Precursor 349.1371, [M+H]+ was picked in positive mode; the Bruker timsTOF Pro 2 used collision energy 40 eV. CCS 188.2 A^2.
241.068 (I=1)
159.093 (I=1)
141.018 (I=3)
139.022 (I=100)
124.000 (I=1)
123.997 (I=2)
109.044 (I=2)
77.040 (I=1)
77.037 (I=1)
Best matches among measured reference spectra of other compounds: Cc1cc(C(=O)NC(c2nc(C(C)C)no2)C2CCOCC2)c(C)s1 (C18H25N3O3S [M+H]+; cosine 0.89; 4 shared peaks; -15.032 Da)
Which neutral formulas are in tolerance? C18H21FN2O2S (-2.7 ppm), C11H21N6O5P (-3.7 ppm), C15H20ClF3N4 (-8.7 ppm), C12H23F3N2O4S (-9.3 ppm); 86 CHNOPSFCl formulas within 10 ppm
Best-fit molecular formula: C18H21FN2O2S
Which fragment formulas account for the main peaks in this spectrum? 139.022 C7H7OS+
Detected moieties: amide; benzene ring; thiophene; aryl fluoride
Molecular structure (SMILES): CCc1ccc(C(=O)N(CC)CC(=O)NCc2ccc(F)cc2)s1
